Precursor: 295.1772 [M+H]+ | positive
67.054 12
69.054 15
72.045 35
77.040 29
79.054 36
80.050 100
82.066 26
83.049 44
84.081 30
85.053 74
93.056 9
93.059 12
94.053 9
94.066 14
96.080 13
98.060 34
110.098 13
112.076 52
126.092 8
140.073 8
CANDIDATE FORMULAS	C14H22N4O3 (+2.5 ppm), C12H27N2O4P (-3.1 ppm), C12H19FN8 (-5.9 ppm), C9H20F2N8O (-9.8 ppm); 14 CHNOPSFCl formulas within 10 ppm
FORMULA	C14H22N4O3
FRAGMENTS	112.076 C6H10NO+; 83.049 C5H7O+; 80.050 C5H6N+
SMILES	C(CO)Cc1cn(CC(=O)N2CCOCC2C2CC2)nn1
INSTRUMENT	Bruker timsTOF Pro 2
COLLISION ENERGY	60 eV
CCS	173.8
